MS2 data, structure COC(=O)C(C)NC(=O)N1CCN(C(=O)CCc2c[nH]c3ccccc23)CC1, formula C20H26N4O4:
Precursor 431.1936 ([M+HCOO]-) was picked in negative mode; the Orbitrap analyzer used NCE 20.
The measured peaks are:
big peaks (30-100%): 256.144,353.160 | mid-size peaks (5-30%): 44.998 [CHO2-],385.186 | small peaks (0-5%): 114.019
